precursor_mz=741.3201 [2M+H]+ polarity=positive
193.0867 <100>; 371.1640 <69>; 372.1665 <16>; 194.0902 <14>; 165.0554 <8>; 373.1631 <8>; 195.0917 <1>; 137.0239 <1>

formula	C17H26N2O5S
precursor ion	C34H53N4O10S2+
fragments	193.0867 C11H13O3+; 165.0554 C9H9O3+
rdbe	6
groups	amide; sulfonamide; benzene ring; piperidine
smiles	CCOc1ccc(OCC)c(C(=O)N2CCC(NS(C)(=O)=O)CC2)c1
instrument	Bruker timsTOF Pro 2
collision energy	stepped 20/40/60 eV
ccs	262.8
